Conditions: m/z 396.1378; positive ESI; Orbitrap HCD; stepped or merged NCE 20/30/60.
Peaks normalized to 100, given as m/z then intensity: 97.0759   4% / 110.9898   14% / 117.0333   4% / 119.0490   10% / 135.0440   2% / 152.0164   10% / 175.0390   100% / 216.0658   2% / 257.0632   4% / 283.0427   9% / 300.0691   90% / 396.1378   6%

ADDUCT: [M+H]+
NEUTRAL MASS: 395.1304
CANDIDATE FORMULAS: C12H23FN7O3PS (+0.1 ppm), C21H21N3O3S (+0.4 ppm), C15H26ClF4NO2S (-0.9 ppm), C16H24F3N3OS2 (-1.9 ppm); 71 CHNOPSFCl formulas within 5 ppm
FORMULA: C21H21N3O3S
FRAGMENTS: 300.0691 C16H14NO3S+; 283.0427 C16H11O3S+; 175.0390 C10H7O3+; 152.0164 C7H6NOS+; 119.0490 C8H7O+
GROUPS: amide; methoxy; benzene ring; furan; thiophene; pyrazole
SMILES: O(C)c1cccc2cc(C(=O)NCC(c3ccsc3)n3nc(C)cc3C)oc12
